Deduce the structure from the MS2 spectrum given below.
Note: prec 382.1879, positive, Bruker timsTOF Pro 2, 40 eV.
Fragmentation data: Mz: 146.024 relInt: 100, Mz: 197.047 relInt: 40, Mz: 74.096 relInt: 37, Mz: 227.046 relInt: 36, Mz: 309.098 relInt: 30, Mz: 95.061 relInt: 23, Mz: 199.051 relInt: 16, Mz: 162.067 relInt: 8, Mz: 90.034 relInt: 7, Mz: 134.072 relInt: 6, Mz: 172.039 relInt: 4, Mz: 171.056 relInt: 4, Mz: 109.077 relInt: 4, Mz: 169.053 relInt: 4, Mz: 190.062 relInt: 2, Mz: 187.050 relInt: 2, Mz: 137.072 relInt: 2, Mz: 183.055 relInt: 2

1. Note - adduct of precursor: [M+H]+
2. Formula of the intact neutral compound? C20H23N5O3
3. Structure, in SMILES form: CCN(CC)C(=O)c1ccccc1NC(=O)c1cc(Cn2cc(C)cn2)on1
